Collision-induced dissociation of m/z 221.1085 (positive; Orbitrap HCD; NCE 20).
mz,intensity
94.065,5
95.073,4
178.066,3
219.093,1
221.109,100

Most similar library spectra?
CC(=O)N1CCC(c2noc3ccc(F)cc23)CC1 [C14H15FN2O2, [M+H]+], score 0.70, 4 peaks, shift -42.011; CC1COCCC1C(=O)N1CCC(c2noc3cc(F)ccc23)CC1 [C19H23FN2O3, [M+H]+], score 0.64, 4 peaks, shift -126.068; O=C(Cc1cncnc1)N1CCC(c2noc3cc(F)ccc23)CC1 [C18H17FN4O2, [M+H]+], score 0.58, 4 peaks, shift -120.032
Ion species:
[M+H]+
Neutral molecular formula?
C12H13FN2O
Which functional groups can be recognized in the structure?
secondary amine, benzene ring, piperidine, aryl fluoride
Propose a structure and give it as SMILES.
Fc1ccc2c(C3CCNCC3)noc2c1
